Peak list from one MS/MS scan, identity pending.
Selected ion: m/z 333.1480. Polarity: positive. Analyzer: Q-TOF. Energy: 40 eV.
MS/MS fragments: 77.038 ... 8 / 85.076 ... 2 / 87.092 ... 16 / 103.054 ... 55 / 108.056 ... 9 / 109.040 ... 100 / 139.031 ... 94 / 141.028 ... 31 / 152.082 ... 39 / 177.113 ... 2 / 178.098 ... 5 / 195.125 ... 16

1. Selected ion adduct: [M+H]+
2. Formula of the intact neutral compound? C17H21ClN4O
3. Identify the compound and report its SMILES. Cc1cc(C(=O)N2CCN(C(C)c3ccc(Cl)cc3)CC2)[nH]n1
